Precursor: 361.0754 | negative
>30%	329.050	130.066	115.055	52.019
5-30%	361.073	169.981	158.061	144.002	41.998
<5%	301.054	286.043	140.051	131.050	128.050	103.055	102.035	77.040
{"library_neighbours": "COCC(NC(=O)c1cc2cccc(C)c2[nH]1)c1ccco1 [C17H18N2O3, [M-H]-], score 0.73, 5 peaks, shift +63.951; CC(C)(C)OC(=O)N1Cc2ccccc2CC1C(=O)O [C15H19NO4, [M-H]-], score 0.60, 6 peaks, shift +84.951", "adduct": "[M-H]-", "candidate_formulas": "C12H17ClFN6O2P (+1.0 ppm), C18H16ClFN2O3 (-1.9 ppm), C10H18Cl2F2N6O2 (-2.6 ppm); 68 CHNOPSFCl formulas within 5 ppm", "formula": "C18H16ClFN2O3", "fragments": "329.050 C17H11ClFN2O2-; 130.066 C9H8N-; 115.055 C9H7-", "smiles": "COC(=O)N1CCc2ccccc2C1C(=O)Nc1ccc(F)c(Cl)c1", "instrument": "Orbitrap ID-X, MSn scans merged into one pseudo-MS2", "collision_energy": "merged NCE 15/20/30/40/60"}
